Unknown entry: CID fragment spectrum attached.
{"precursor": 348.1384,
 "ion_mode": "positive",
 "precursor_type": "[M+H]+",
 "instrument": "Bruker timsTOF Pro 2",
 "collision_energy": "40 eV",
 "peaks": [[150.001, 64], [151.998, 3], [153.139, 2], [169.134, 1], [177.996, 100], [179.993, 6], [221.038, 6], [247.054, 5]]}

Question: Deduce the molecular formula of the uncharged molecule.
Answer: C17H21N3O3S
Question: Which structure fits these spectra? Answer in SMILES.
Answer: O=C(c1cnc(-c2ccco2)s1)N1CCN(C2CCCC2O)CC1
